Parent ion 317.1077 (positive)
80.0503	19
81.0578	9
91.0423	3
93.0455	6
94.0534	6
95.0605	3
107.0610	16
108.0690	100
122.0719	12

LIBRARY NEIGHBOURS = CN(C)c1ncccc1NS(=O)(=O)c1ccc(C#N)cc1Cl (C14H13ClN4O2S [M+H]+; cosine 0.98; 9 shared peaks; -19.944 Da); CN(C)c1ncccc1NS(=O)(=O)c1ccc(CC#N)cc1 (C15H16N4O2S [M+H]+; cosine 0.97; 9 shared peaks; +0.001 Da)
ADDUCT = [M+H]+
FORMULA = C15H16N4O2S
FRAGMENTS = 108.0690 C6H8N2+; 107.0610 C6H7N2+; 80.0503 C5H6N+
GROUPS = nitrile; sulfonamide; benzene ring; pyridine
SMILES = Cc1ccc(C#N)cc1S(=O)(=O)Nc1cccnc1N(C)C
INSTRUMENT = Bruker timsTOF Pro 2
COLLISION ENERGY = 60 eV
CCS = 170.9
